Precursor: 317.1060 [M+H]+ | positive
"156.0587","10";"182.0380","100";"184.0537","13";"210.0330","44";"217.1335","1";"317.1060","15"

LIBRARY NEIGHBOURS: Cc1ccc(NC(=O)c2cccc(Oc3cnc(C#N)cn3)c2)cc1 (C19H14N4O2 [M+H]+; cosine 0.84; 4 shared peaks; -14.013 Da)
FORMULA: C15H16N4O2S
PRECURSOR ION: C15H17N4O2S+
FRAGMENTS: 210.0330 C8H8N3O2S+; 184.0537 C7H10N3OS+; 182.0380 C7H8N3OS+; 156.0587 C6H10N3S+
GROUPS: lactam; urea; benzene ring; piperazine; thiazole
SMILES: Cc1ccccc1NC(=O)N1CCN(c2nccs2)C(=O)C1
INSTRUMENT: Orbitrap ID-X
COLLISION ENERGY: NCE 15%
